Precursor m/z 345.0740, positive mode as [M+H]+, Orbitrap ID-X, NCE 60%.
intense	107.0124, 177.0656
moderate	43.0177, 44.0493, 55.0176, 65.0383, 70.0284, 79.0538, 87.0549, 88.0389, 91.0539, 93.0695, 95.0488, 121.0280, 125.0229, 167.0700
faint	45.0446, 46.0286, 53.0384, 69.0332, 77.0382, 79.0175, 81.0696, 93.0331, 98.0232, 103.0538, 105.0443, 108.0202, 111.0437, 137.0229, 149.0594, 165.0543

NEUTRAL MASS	344.0678
PRECURSOR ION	C13H17N2O7S+
FRAGMENTS	107.0124 C6H3O2+, 87.0549 C3H7N2O+, 44.0493 C2H6N+
FORMULA	C13H16N2O7S
RDBE	7
GROUPS	carboxylic acid; amide; sulfonamide; benzene ring
SMILES	NC(=O)CC(NS(=O)(=O)c1ccc2c(c1)OCCCO2)C(=O)O
